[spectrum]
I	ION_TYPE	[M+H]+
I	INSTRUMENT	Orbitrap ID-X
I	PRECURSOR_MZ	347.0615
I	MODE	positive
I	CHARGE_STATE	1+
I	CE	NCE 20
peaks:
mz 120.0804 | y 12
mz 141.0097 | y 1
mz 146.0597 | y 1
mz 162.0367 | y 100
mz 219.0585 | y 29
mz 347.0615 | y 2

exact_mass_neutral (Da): 346.0543
Which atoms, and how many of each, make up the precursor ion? C17H16ClN2O2S+
Note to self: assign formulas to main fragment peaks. 219.0585 C11H11N2OS+, 162.0367 C9H8NS+, 120.0804 C8H10N+
Any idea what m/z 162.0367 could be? C9H8NS+
From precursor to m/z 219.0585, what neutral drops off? C6H5ClO
Chemical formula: C17H15ClN2O2S
Q: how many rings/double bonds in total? 11
Please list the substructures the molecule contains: amide; aniline nitrogen; benzene ring; aryl chloride
Q: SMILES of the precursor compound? O=C(COc1ccccc1Cl)NC(=S)N1CCc2ccccc21
